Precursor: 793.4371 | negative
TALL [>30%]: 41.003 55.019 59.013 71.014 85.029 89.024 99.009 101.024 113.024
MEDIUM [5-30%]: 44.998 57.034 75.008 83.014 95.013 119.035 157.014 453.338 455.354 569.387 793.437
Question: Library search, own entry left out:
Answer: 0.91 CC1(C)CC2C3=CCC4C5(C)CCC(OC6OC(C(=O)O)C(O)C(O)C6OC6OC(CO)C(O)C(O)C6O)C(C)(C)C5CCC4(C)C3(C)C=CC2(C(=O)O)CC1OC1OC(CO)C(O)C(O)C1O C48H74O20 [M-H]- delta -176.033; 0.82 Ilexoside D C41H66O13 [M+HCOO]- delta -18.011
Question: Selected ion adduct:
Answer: [M-H]-
Question: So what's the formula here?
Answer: C42H66O14
Question: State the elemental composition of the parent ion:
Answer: C42H65O14-
Question: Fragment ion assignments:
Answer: 113.024 C5H5O3-, 101.024 C4H5O3-, 99.009 C4H3O3-, 89.024 C3H5O3-, 85.029 C4H5O2-, 71.014 C3H3O2-, 59.013 C2H3O2-, 55.019 C3H3O-
Question: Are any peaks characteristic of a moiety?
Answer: 113.024 = hexuronic-acid or hexose ring fragment; 59.013 = acetate or sugar cross-ring ion
Question: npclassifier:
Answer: Terpenoids / Triterpenoids
Question: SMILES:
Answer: CC1(C)CCC2(C(=O)O)CCC3(C)C(=CCC4C5(C)CCC(OC6OC(C(=O)O)C(O)C(O)C6OC6OC(CO)C(O)C(O)C6O)C(C)(C)C5CCC43C)C2C1
Question: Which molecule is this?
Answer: Zingibroside R1
Question: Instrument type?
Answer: Orbitrap ID-X, MSn scans merged into one pseudo-MS2
Question: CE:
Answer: stepped or merged NCE 20/40/45/60
